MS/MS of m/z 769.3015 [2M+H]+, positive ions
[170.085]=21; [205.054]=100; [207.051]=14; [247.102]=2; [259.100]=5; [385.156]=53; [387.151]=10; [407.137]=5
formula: C19H21ClN6O
groups: amide, benzene ring, pyrazole, aryl chloride
smiles: Cn1cnc(C(=O)N2Cc3cnn(-c4ccccc4Cl)c3CC(C)(C)C2)n1
instrument: Bruker timsTOF Pro 2
collision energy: 60 eV
ccs: 268.9
